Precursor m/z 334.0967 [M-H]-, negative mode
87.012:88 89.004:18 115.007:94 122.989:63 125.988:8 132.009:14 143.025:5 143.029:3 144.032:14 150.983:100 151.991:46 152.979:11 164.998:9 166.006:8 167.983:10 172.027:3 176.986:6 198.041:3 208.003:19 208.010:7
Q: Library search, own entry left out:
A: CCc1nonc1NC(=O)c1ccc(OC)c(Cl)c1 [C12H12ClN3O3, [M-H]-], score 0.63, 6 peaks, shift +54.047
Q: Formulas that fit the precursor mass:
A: C8H20Cl2FN7O2 (+0.1 ppm), C16H18ClN3O3 (+0.9 ppm), C17H13F4N3 (-1.7 ppm); 71 CHNOPSFCl formulas within 10 ppm
Q: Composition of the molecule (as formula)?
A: C16H18ClN3O3
Q: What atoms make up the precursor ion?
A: C16H17ClN3O3-
Q: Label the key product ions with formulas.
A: 176.986 C8H2ClN2O-; 143.025 C8H3N2O-; 89.004 C6HO-
Q: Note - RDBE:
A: 9
Q: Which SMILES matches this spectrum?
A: O=C(Cc1noc(-c2ccc(O)c(Cl)c2)n1)NC1CCCCC1
Q: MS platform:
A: Bruker timsTOF Pro 2
Q: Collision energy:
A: 60 eV
Q: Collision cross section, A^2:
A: 182.0
